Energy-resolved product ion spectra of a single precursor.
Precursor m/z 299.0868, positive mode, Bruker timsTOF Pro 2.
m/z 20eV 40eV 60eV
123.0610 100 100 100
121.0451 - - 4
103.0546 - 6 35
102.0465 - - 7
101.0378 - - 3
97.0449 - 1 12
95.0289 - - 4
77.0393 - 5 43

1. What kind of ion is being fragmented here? [M+H]+
2. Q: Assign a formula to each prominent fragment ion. 123.0610 C8H8F+; 103.0546 C8H7+; 97.0449 C6H6F+
3. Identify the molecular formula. C13H15FN2O3S
4. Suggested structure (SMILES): Cc1cc(CNS(=O)(=O)Cc2nocc2C)ccc1F
